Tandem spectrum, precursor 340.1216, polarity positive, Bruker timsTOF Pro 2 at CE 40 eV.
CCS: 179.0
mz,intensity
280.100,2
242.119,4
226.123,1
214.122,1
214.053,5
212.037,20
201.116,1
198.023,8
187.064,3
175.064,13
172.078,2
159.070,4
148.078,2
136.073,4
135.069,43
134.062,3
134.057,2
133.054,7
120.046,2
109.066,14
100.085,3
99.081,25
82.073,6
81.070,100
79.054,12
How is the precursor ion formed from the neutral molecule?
[M+H]+
Exact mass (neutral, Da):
339.1140
Candidate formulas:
C16H21NO5S (+0.8 ppm), C12H23ClN3O4P (+8.4 ppm), C16H22ClN3OS (-8.5 ppm), C11H19ClFN5O4 (+9.9 ppm); 65 CHNOPSFCl formulas within 10 ppm
Best-fit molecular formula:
C16H21NO5S
Major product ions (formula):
135.069 C8H9NO+; 99.081 C6H11O+; 81.070 C6H9+
Can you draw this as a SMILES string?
O=S(C)(=O)c1ccc2c(c1)N(C(=O)C1CCC(C)(C)O1)CCO2
